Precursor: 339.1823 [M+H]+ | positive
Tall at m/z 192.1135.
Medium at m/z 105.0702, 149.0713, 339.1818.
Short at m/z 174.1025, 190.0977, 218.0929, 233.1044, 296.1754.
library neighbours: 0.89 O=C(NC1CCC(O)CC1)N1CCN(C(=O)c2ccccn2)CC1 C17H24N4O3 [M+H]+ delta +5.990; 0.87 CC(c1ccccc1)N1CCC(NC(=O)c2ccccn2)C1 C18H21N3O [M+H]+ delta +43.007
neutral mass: 338.1743
formula: C19H22N4O2
name: N-[(2-methylphenyl)methyl]-4-(pyridine-2-carbonyl)piperazine-1-carboxamide
smiles: Cc1ccccc1CNC(=O)N1CCN(C(=O)c2ccccn2)CC1
instrument: Bruker timsTOF Pro 2
collision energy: 20 eV
ccs: 171.2
